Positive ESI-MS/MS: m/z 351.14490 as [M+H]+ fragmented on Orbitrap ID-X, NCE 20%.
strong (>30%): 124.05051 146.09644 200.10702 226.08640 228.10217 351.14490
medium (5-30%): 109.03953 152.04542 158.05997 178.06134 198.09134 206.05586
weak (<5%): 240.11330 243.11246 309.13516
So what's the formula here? C19H18N4O3
Enter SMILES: Cc1nc(-c2noc(C3CC(=O)N(c4ccc5c(c4)CCC5)C3)n2)co1
